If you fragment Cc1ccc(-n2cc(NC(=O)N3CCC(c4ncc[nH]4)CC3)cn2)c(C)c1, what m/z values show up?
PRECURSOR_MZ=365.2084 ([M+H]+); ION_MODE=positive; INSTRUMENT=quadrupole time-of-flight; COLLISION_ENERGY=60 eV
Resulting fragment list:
moz <- c(107.062, 108.069, 120.069, 132.081, 135.092, 144.074, 159.093, 171.092, 172.064, 178.099, 199.075, 214.098)
ab <- c(34, 28, 31, 26, 100, 63, 30, 28, 28, 36, 54, 31)
CCS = 198.1
